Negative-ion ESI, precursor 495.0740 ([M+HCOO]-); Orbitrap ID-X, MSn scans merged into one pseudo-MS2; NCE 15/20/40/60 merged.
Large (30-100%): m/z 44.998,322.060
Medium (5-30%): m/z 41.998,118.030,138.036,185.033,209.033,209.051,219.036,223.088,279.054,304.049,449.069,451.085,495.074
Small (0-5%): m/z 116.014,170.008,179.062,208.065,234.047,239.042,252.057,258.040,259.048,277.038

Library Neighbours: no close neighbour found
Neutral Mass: 450.0774
Candidate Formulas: C16H14N6O10 (-3.0 ppm), C20H14F4N4O2S (-3.5 ppm), C18H8F6N8 (-4.0 ppm), C13H14F4N10S2 (-5.0 ppm); 196 CHNOPSFCl formulas within 5 ppm
Formula: C20H14F4N4O2S
Precursor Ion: C21H15F4N4O4S-
Fragments: 451.085 C20H15F4N4O2S-, 449.069 C20H13F4N4O2S-, 185.033 C8H4F3N2-, 138.036 C7H5FNO-, 118.030 C7H4NO-, 41.998 CNO-
Neutral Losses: CH2O2 (formic acid from the adduct) to 449.069
Class: Organoheterocyclic compounds > Azolidines > Imidazolidines
Smiles: CC1(C)C(=O)N(c2ccc(C#N)c(C(F)(F)F)c2)C(=S)N1c1ccc(C(N)=O)c(F)c1
Name: N-desmethyl enzalutamide
